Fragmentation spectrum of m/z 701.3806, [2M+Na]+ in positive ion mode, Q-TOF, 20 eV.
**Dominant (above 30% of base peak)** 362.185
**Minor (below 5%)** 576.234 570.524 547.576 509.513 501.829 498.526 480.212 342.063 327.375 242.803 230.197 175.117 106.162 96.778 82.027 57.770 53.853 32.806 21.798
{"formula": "C20H25N3O2", "fragments": "362.185 C20H25N3NaO2+, 82.027 C2H5NNaO+", "groups": "amide; benzene ring; pyrazole", "smiles": "CN(C(=O)c1cccc2c1OCC2(C)C)C1CCCc2c1cnn2C"}
